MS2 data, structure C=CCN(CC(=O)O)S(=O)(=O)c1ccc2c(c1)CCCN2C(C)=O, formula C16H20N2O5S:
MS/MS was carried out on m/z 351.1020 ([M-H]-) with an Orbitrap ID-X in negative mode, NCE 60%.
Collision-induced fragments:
41.0028 11
41.9981 6
63.9619 9
64.9698 10
132.0814 10
174.0918 100
190.0864 4
238.0536 8
